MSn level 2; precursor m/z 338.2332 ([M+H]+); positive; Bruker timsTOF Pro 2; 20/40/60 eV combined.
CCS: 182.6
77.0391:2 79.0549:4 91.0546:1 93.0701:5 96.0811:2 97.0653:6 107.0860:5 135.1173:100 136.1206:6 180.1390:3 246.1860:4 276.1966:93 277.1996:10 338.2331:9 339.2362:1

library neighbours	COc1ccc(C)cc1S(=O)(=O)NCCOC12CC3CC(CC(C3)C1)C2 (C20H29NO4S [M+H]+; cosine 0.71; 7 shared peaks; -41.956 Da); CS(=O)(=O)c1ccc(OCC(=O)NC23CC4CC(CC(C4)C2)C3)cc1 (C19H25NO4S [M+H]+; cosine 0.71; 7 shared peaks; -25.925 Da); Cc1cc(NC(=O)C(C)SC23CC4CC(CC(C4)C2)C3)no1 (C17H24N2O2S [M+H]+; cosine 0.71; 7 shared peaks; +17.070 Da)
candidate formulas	C12H31N7O2S (-0.2 ppm), C19H31NO4 (+1.8 ppm), C17H28FN5O (-5.5 ppm), C17H30F3NO2 (+9.1 ppm), C15H27N7O2 (+9.8 ppm); 16 CHNOPSFCl formulas within 10 ppm
formula	C19H31NO4
fragments	276.1966 C17H26NO2+, 246.1860 C16H24NO+, 180.1390 C11H18NO+, 135.1173 C10H15+, 107.0860 C8H11+, 97.0653 C6H9O+, 93.0701 C7H9+, 79.0549 C6H7+
smiles	O=C(NCC1(OCCO)CCOCC1)C12CC3CC(CC(C3)C1)C2
